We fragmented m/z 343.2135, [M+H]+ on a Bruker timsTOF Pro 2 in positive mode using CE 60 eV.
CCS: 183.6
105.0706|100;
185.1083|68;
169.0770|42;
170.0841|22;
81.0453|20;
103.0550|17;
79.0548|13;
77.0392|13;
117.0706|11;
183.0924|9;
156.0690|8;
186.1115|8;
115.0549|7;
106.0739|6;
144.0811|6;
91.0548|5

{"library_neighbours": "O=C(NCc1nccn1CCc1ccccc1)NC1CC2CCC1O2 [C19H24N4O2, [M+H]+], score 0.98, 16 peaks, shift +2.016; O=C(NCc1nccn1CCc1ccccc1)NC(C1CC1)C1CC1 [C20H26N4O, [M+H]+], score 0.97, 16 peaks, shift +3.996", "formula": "C19H26N4O2", "diagnostic_ions": "91.0548 = benzyl/tropylium, 77.0392 = phenyl", "groups": "alcohol, urea, benzene ring, imidazole", "smiles": "c1cn(CCc2ccccc2)c(CNC(=O)NC2CCCCC2O)n1", "name": "1-(2-hydroxycyclohexyl)-3-{[1-(2-phenylethyl)-1H-imidazol-2-yl]methyl}urea"}
